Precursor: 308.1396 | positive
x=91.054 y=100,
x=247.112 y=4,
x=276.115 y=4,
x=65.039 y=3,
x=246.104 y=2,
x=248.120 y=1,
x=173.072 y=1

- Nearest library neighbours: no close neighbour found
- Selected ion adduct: [M+H]+
- Monoisotopic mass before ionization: 307.1321
- Formula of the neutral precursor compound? C18H17N3O2
- Which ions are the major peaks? 91.054 C7H7+
- Fingerprint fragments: 91.054 = benzyl/tropylium
- Which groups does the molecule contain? ester; methoxy; benzene ring; pyridine
- Give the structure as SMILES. COC(=O)c1cnc2nc(C)ccc2c1NCc1ccccc1
- MS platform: Orbitrap ID-X
- Which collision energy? 60% (normalized)
